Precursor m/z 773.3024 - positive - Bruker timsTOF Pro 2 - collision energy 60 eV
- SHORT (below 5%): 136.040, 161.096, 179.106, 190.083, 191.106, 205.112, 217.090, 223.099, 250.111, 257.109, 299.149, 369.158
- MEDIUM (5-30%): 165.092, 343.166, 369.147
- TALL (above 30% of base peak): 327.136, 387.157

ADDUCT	[2M+H]+
FORMULA	C20H22N2O6
SMILES	COc1cc2c(cc1OC)C(CC(=O)O)N(C(=O)c1cccc(=O)n1C)CC2
